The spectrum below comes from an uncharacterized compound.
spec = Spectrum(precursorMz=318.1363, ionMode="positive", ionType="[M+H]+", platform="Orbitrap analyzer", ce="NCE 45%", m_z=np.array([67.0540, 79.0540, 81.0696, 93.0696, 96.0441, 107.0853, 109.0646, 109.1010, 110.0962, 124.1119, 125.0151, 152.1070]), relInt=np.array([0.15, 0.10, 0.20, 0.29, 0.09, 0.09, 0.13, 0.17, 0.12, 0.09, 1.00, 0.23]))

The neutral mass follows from [M+H]+ as 318.1363 - 1.0073 = 317.1290 Da.
Formula: C17H20ClN3O, -1.5 ppm, RDBE 9 (one of 19 candidates at 5 ppm).
What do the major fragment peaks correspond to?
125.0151 C7H6Cl+, loss of C10H15N3O; chlorobenzyl
110.0962 C7H12N+, loss of C10H9ClN2O
109.1010 C8H13+, loss of C9H8ClN3O
93.0696 C7H9+, loss of C10H12ClN3O
81.0696 C6H9+, loss of C11H12ClN3O
79.0540 C6H7+, loss of C11H14ClN3O
67.0540 C5H7+, loss of C12H14ClN3O
Give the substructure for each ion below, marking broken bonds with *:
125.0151 *Cc1ccc(Cl)cc1
110.0962 *C1CC2CCC(C1)N2
93.0696 *Cc1ccc(*)cc1
79.0540 *c1ccc(*)cc1
Answer: C17H20ClN3O, Clc1ccc(Cc2noc(CC3CC4CCC(C3)N4)n2)cc1
